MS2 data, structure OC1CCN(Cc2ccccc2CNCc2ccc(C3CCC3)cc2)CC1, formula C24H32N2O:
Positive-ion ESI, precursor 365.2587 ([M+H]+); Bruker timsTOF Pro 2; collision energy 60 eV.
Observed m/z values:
Strong: 105.0703, 117.0704
Medium: 77.0386, 79.0543, 91.0545, 103.0546, 104.0625, 115.0546, 145.1018, 204.1391
